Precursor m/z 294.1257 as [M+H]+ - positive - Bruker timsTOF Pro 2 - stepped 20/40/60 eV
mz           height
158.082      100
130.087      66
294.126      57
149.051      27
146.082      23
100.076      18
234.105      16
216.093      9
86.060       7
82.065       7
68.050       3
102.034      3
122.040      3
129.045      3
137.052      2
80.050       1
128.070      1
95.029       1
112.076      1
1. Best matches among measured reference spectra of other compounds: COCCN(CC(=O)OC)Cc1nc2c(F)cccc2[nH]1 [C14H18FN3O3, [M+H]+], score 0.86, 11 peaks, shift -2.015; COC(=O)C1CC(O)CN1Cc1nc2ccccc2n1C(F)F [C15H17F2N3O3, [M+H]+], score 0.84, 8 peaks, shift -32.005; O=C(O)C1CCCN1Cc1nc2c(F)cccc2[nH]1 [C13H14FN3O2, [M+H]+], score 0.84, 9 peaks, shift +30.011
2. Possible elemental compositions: C14H16FN3O3 (+2.9 ppm), C10H15N9S (+4.5 ppm), C9H19N5O4S (+9.0 ppm); 28 CHNOPSFCl formulas within 10 ppm
3. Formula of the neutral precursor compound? C14H16FN3O3
4. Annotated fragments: 234.105 C12H13FN3O+, 216.093 C12H11FN3+, 158.082 C7H12NO3+, 149.051 C8H6FN2+, 146.082 C6H12NO3+, 130.087 C6H12NO2+, 100.076 C5H10NO+, 86.060 C4H8NO+
5. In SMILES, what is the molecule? COC(=O)C1CC(O)CN1Cc1nc2c(F)cccc2[nH]1
